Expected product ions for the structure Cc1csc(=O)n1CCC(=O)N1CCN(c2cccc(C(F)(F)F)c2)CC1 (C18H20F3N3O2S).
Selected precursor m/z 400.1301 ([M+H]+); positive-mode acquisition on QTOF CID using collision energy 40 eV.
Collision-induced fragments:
100.022 4
116.017 60
118.013 4
124.076 2
128.017 20
170.028 100
172.025 7
229.095 3
231.111 22
242.079 9
243.111 3
265.116 4
285.122 9
Ion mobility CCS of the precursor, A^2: 183.6
